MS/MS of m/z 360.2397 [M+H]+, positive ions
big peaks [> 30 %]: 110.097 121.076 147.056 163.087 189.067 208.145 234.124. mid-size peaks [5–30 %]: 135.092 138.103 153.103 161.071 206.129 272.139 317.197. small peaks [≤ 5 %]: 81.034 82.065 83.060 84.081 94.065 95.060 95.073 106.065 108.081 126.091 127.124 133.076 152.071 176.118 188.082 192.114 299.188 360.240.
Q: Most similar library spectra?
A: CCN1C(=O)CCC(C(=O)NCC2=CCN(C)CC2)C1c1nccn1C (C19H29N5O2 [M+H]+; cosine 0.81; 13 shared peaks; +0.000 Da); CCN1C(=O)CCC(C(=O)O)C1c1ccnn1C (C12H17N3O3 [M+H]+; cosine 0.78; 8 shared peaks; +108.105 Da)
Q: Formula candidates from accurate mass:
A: C19H29N5O2 (+0.8 ppm), C18H34ClN3O2 (-4.3 ppm), C13H31F2N5O4 (-5.5 ppm), C16H30F5N3 (-9.9 ppm); 19 CHNOPSFCl formulas within 10 ppm
Q: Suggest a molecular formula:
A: C19H29N5O2
Q: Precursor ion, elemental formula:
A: C19H30N5O2+
Q: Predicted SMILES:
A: CCN1C(=O)CCC(C(=O)NCC2=CCN(C)CC2)C1c1ccnn1C
Q: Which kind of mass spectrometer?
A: Bruker timsTOF Pro 2
Q: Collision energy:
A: 40 eV
Q: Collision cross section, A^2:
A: 180.6
